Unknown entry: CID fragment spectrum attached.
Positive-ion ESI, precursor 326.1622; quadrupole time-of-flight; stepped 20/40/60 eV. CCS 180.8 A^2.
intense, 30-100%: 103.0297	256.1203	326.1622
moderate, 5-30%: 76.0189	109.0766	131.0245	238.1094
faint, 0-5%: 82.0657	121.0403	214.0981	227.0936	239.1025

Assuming [M+H]+, what neutral mass results? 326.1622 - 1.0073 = 325.1549 Da.
How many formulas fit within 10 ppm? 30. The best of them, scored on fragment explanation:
C15H24N3O3P -1.9 ppm, 97%
C16H24ClN3O2 -2.4 ppm, 93%
C17H19N5O2 +3.2 ppm, 98%
C9H23N7O4S +5.2 ppm, 66%
C12H20ClN9 +5.9 ppm, 97%
Fragment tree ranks C17H19N5O2 first (+3.2 ppm, RDBE 11).
Fragment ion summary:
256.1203 C13H14N5O+, loss of C4H6O
238.1094 C13H12N5+, loss of C4H8O2
131.0245 C7H3N2O+, loss of C10H17N3O
121.0403 C6H5N2O+, loss of C11H15N3O
109.0766 C6H9N2+, loss of C11H11N3O2
103.0297 C6H3N2+, loss of C11H17N3O2
76.0189 C5H2N+, loss of C12H18N4O2
Fragment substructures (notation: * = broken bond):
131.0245 *C(=O)c1ccc(C#N)cn1
121.0403 *C(*)c1noc(C(C)C)n1
103.0297 *c1ccc(C#N)cn1
76.0189 *c1ccc(*)nc1
Confirmed: CC(C)c1nc(C2CCCN(C(=O)c3ccc(C#N)cn3)C2)no1 (C17H19N5O2).
